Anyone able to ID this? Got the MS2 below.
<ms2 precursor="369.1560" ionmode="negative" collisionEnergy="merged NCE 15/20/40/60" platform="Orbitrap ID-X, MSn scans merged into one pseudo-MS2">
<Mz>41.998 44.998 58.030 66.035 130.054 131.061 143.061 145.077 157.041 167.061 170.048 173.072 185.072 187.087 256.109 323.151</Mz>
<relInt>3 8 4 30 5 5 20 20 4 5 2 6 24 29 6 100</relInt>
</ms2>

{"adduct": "[M+HCOO]-", "neutral_mass": "324.1586", "precursor_ion": "C19H21N4O4-", "fragments": "323.151 C18H19N4O2-, 187.087 C11H11N2O-, 185.072 C11H9N2O-, 145.077 C9H9N2-, 66.035 C4H4N-", "neutral_losses": "CH2O2 (formic acid from the adduct) to 323.151", "formula": "C18H20N4O2", "rdbe": "11", "groups": "amide, benzene ring, indole", "smiles": "CC(=O)Nc1cccc2c1ccn2CC(=O)NCCn1cccc1", "name": "2-[4-(acetylamino)-1H-indol-1-yl]-N-[2-(1H-pyrrol-1-yl)ethyl]acetamide"}
